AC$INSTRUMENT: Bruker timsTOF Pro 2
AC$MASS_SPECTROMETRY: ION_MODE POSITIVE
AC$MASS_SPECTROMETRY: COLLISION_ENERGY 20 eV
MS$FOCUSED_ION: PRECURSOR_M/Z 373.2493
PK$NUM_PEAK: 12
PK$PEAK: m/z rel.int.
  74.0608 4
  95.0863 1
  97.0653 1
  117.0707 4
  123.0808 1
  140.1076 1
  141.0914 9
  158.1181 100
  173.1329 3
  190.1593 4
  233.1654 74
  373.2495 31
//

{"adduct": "[M+H]+", "formula": "C22H32N2O3", "precursor_ion": "C22H33N2O3+", "rdbe": "8", "smiles": "CC(C)C1CC(CNC(=O)NC2CCOC3(CCOC3)C2)c2ccccc21"}
